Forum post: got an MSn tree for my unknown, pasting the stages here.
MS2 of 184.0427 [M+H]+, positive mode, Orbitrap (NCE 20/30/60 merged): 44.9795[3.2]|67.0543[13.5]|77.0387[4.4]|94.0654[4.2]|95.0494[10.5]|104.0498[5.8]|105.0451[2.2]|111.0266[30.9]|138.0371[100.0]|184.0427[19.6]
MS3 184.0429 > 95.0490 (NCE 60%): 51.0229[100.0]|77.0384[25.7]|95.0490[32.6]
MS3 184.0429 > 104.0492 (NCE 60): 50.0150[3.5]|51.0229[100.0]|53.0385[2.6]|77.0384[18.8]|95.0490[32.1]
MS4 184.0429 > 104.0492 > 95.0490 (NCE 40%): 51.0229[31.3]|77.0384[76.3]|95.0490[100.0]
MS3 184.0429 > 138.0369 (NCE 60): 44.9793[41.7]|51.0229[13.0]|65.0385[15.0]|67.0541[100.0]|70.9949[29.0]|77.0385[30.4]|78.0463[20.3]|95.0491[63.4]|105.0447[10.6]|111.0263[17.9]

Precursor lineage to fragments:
C8H10NO2S+ -(CH2O2)-> C7H8NS+
Question: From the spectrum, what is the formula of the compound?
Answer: C8H9NO2S
Question: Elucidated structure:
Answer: O=C(O)C1CCCc2scnc21
